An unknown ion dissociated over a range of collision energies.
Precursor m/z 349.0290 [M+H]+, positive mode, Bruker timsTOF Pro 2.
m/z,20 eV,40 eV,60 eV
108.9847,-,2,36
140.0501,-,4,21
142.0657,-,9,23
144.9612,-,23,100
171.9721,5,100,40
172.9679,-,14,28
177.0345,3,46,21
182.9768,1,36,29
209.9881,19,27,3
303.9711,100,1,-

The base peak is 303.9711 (C10H8Cl2N3O2S+) when the collision energy is low and 144.9612 (C6H3Cl2+) when it is high.
{"formula": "C12H14Cl2N4O2S", "name": "2-[1-(2,3-dichlorophenyl)-1H-1,2,3-triazol-4-yl]-N,N-dimethylethane-1-sulfonamide", "smiles": "CN(C)S(=O)(=O)CCc1cn(-c2cccc(Cl)c2Cl)nn1"}
